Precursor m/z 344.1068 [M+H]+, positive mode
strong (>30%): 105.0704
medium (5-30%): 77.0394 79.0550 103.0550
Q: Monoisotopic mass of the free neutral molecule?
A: 343.0991
Q: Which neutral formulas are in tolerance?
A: C17H17N3O3S (+1.3 ppm), C9H22ClN7OS2 (-6.0 ppm), C14H21N3O3S2 (-8.5 ppm), C12H21ClF2N3O2P (-9.5 ppm), C9H18FN5O6S (+9.7 ppm); 77 CHNOPSFCl formulas within 10 ppm
Q: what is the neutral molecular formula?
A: C17H17N3O3S
Q: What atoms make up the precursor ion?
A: C17H18N3O3S+
Q: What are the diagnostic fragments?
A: 77.0394 = phenyl
Q: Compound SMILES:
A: Cc1ccccc1CN(C)C(=O)Cn1nc(-c2cccs2)oc1=O
Q: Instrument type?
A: Bruker timsTOF Pro 2
Q: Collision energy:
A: 60 eV
Q: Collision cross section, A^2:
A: 180.2
